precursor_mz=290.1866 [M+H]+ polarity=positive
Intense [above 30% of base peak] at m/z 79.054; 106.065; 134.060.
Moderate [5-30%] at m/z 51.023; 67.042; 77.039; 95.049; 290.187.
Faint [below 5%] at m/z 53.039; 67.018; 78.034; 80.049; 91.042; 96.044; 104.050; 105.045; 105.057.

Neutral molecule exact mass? 289.1790. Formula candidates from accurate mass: C16H23N3O2 (+1.0 ppm), C9H23N9S (-1.3 ppm), C11H24ClN7 (+4.0 ppm), C14H28NO3P (-4.7 ppm); 5 CHNOPSFCl formulas within 5 ppm. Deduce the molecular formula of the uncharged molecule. C16H23N3O2. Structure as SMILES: CC(=O)N1CCC(CNC(=O)c2cc[nH]c2C2CC2)CC1. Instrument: Orbitrap ID-X, MSn scans merged into one pseudo-MS2. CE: stepped or merged NCE 15/20/40/60.
